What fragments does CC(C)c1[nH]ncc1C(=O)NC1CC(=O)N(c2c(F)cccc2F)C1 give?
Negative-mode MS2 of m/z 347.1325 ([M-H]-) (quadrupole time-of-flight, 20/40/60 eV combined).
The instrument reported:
347.133 (100, C17H17F2N4O2-), 109.077 (65, C6H9N2-), 152.083 (44, C7H10N3O-), 134.073 (11, C7H8N3-), 94.054 (8, C5H6N2-), 128.031 (3, C6H4F2N-), 93.046 (3, C5H5N2-), 118.042 (3), 119.049 (2)
Ion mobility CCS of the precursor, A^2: 190.4
